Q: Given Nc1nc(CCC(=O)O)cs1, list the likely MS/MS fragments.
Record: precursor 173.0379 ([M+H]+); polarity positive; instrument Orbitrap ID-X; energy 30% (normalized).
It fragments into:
<mz_array>85.0104 113.0166 127.0322 155.0272 173.0379</mz_array>
<intensity_array>2 85 55 100 3</intensity_array>
<annotation>"" "C4H5N2S+" "C5H7N2S+" "C6H7N2OS+" "C6H9N2O2S+"</annotation>
